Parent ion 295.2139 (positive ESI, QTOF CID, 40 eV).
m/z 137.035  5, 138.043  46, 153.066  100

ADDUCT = [M+H]+
CANDIDATE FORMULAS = C15H26N4O2 (+3.6 ppm), C10H27ClN8 (+6.5 ppm), C12H30N4O2S (-7.9 ppm); 10 CHNOPSFCl formulas within 10 ppm
FORMULA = C15H26N4O2
SMILES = COc1c(C(=O)N2CCN(C(C)(C)C)CC2)c(C)nn1C
